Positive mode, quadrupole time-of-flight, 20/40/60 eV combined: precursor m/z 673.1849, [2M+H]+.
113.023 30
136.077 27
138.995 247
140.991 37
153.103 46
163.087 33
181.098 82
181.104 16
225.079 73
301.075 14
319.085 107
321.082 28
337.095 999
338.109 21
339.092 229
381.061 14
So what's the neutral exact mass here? 336.0877
Molecular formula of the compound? C16H17ClN2O4
What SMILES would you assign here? OC(=O)C1(C(=O)N2CCN(C(=O)c3cccc(Cl)c3)CC2)CC1
